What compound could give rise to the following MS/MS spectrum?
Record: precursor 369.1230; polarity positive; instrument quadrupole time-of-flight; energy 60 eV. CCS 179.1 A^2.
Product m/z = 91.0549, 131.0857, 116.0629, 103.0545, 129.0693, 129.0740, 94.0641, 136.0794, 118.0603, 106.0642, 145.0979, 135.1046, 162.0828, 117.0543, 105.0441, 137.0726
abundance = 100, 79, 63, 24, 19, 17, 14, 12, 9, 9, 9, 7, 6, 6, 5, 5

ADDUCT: [M+Na]+
FORMULA: C18H22N2O3S
SMILES: COc1cc(NC2CC(c3ccccc3)C2)ccc1NS(C)(=O)=O
